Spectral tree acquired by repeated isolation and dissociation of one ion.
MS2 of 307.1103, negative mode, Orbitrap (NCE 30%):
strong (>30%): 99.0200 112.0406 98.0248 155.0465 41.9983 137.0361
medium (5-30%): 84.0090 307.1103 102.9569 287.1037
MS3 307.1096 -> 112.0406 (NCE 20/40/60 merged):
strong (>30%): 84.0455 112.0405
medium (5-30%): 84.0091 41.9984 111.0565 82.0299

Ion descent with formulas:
C15H16FN2O4- -(C10H10FNO2)-> C5H6NO2-
In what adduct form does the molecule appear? [M-H]-. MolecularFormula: C15H17FN2O4. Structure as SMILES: N(CC(OC)c1cccc(F)c1)C(=O)CN1C(=O)CCC1=O.
